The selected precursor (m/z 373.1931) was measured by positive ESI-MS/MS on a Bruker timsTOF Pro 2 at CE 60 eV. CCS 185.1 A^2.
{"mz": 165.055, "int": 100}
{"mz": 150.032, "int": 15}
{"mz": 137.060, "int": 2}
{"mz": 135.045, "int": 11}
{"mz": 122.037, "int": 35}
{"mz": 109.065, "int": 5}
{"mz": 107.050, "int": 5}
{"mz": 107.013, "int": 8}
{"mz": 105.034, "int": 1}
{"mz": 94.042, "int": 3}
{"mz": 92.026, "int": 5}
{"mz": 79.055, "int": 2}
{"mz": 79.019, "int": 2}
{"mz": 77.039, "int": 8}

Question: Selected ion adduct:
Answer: [M+H]+
Question: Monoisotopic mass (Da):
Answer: 372.1849
Question: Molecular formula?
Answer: C21H25FN2O3
Question: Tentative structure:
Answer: c1cccc(CNC2CCN(C(=O)c3ccc(OC)cc3OC)CC2)c1F
